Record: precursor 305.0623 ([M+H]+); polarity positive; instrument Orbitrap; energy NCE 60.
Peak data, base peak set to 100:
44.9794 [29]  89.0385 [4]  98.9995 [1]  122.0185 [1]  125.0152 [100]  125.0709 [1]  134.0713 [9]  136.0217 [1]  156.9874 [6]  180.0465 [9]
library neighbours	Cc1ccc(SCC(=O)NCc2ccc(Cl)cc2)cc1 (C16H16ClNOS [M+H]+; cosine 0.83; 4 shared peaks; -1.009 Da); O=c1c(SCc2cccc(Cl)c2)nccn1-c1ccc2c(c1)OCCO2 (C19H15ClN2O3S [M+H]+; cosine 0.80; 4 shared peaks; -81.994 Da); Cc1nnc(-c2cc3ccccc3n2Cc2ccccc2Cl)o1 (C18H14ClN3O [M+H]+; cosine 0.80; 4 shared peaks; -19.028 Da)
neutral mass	304.0549
candidate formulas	C8H12ClF3N4O3 (+0.1 ppm), C14H13ClN4S (+0.3 ppm), C7H12F3N4O4P (+0.6 ppm), C13H17ClO4S (+4.7 ppm); 33 CHNOPSFCl formulas within 5 ppm
formula	C14H13ClN4S
fragments	180.0465 C7H8N4S+, 156.9874 C7H6ClS+, 125.0152 C7H6Cl+, 89.0385 C7H5+, 44.9794 CHS+
diagnostic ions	125.0152 = chlorobenzyl
name	3-[(2-chlorobenzyl)thio]-5,7-dimethyl[1,2,4]triazolo[4,3-a]pyrimidine
smiles	Cc1cc(C)n2c(SCc3ccccc3Cl)nnc2n1
